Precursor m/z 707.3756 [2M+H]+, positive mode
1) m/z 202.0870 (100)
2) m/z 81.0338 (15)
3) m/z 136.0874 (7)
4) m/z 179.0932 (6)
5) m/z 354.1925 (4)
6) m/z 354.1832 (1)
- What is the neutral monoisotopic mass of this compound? 353.1852
- Suggest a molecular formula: C19H23N5O2
- Give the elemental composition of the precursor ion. C38H47N10O4+
- Note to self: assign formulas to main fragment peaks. 354.1925 C19H24N5O2+, 202.0870 C12H12NO2+, 179.0932 C8H11N4O+, 136.0874 C7H10N3+, 81.0338 C5H5O+
- Structure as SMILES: Cc1cc(C(=O)NCCc2nnc3n2CCC3)c(C)n1Cc1ccco1
- Instrument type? Bruker timsTOF Pro 2
- Which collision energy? 60 eV
- Collision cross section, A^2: 254.1
